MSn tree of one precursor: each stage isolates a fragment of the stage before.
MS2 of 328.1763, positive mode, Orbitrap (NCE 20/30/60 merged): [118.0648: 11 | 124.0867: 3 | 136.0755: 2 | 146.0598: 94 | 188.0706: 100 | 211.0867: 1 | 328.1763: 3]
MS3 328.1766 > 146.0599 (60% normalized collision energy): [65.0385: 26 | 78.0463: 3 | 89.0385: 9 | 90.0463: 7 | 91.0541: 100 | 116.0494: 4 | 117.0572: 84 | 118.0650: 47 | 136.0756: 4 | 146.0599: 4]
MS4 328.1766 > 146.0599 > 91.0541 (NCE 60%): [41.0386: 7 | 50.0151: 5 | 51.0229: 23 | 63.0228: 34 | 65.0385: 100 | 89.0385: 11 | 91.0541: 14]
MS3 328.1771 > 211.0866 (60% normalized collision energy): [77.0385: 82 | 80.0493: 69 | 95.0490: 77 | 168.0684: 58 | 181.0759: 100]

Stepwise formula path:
C17H22N5O2+ -(C8H14N4O)-> C9H8NO+ -(C2HNO)-> C7H7+
C17H22N5O2+ -(C4H11N3O)-> C13H11N2O+
adduct: [M+H]+
formula: C17H21N5O2
smiles: CCc1nc(C(C)NC(=O)c2ccc3c(c2)CCN3C(C)=O)n[nH]1
name: 1-acetyl-N-[1-(5-ethyl-1H-1,2,4-triazol-3-yl)ethyl]-2,3-dihydro-1H-indole-5-carboxamide
